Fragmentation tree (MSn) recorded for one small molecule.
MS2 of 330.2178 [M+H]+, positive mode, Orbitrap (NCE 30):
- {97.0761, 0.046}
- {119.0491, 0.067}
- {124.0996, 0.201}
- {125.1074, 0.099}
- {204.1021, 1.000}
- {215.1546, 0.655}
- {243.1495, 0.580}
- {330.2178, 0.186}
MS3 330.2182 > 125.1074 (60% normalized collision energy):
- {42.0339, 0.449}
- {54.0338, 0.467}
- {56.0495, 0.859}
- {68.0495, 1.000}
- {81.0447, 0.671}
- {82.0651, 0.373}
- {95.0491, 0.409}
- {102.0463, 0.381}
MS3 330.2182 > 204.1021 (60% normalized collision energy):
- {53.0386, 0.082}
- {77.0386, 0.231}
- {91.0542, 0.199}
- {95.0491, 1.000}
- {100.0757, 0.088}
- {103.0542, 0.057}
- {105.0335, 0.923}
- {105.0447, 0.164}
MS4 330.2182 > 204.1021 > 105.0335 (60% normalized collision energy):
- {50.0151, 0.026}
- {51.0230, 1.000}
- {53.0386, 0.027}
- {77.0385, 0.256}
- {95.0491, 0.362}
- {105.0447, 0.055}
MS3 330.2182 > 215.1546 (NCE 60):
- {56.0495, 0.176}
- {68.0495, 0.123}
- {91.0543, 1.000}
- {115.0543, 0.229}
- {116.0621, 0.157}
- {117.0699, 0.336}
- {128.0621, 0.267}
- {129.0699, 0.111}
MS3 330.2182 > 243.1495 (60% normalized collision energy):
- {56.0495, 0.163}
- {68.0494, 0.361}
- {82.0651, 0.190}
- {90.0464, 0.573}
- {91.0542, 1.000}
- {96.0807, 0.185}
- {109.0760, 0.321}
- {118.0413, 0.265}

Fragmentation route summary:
C19H28N3O2+ -(C12H15NO2)-> C7H13N2+
C19H28N3O2+ -(C7H14N2)-> C12H14NO2+ -(C5H9NO)-> C7H5O+
C19H28N3O2+ -(C5H9NO2)-> C14H19N2+
C19H28N3O2+ -(C4H9NO)-> C15H19N2O+
- What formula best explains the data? C19H27N3O2
- Any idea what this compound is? Bavisant
- Top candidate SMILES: O=C(c1ccc(CN2CCOCC2)cc1)N1CCN(C2CC2)CC1
